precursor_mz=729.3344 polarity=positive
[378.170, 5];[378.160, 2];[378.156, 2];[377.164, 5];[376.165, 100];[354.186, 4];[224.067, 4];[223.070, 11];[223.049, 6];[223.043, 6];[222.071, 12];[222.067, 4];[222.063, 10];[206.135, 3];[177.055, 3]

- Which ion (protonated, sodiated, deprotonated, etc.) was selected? [2M+Na]+
- Which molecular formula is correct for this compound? C20H23N3O3
- Assign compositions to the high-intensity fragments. 222.067 C13H8N3O+
- SMILES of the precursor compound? C1CCCC(C(=O)O)C(NC(=O)c2ccc(-c3ccccn3)nc2)CC1
- MS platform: Bruker timsTOF Pro 2
- Collision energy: 60 eV
- CCS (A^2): 271.1
